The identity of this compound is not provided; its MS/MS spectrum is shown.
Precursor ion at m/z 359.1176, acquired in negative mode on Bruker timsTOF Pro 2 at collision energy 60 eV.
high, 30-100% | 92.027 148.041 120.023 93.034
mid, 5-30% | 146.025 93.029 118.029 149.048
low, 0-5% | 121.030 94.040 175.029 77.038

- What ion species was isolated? [M-H]-
- Formula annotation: C19H21ClN2O3
- Structure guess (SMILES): CCOc1ccc(C(=O)NCC(=O)NC(C)c2cccc(Cl)c2)cc1
